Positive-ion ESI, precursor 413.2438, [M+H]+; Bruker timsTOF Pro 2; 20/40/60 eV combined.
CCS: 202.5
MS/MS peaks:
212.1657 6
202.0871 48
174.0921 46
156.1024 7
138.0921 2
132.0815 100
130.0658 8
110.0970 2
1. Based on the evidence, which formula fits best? C24H32N2O4
2. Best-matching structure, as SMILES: CC(=O)N1Cc2ccccc2CC1C(=O)N1CC2CCCC2(C(=O)OC(C)(C)C)C1
